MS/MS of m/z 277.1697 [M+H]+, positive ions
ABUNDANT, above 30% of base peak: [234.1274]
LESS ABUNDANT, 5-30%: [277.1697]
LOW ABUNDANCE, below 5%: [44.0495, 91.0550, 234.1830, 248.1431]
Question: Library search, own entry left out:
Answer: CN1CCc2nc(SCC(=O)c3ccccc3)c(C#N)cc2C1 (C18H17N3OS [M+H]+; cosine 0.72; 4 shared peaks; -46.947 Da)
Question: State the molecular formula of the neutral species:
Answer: C19H20N2
Question: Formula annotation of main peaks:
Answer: 234.1274 C17H16N+
Question: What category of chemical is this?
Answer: Organoheterocyclic compounds > Indoles and derivatives > N-alkylindoles
Question: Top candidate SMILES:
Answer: CN1CCc2c(c3ccccc3n2Cc2ccccc2)C1
Question: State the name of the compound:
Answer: Mebhydrolin
Question: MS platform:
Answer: Orbitrap ID-X
Question: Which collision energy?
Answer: NCE 15%
